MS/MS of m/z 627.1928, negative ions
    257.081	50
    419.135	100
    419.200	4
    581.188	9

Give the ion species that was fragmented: [M+HCOO]-. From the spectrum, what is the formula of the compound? C27H34O14. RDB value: 11. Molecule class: Phenylpropanoids and polyketides > Stilbenes. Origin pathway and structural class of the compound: Shikimates and Phenylpropanoids; Stilbenoids. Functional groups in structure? phenol; alcohol; methoxy; glycoside; benzene ring. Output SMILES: OCC1OC(Oc2ccc(C=Cc3cc(O)cc(OC4OC(CO)C(O)C(O)C4O)c3)cc2OC)C(O)C(O)C1O. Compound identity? Gnetifolin K. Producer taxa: Gnetum gnemon. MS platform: Orbitrap ID-X. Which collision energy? 15% (normalized).
